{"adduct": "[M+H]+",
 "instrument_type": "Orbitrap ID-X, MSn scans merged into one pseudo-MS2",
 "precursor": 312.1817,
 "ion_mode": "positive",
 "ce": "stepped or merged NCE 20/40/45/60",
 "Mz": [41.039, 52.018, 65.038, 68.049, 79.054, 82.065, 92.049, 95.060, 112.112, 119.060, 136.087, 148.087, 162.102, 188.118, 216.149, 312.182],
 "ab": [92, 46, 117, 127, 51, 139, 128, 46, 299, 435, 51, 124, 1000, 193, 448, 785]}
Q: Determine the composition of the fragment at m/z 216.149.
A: C13H18N3+
Q: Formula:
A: C17H21N5O
Q: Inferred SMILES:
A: c1cnc(OCC2CCCN(c3ccnc(C4CC4)n3)C2)nc1
